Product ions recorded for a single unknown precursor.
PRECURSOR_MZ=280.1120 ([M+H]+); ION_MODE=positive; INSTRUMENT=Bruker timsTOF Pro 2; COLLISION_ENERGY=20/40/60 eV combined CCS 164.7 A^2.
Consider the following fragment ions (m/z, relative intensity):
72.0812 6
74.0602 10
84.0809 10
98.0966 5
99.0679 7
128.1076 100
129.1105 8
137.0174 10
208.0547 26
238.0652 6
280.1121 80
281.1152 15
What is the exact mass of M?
279.1041
Precursor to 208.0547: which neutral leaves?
C4H8O
From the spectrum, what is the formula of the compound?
C13H17N3O2S
List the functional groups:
amide; tertiary amine; nitrile; morpholine; thiophene
Proper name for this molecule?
N-(3-cyanothiophen-2-yl)-2-(2-ethylmorpholin-4-yl)acetamide
Proposed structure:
CCC1CN(CC(=O)Nc2sccc2C#N)CCO1
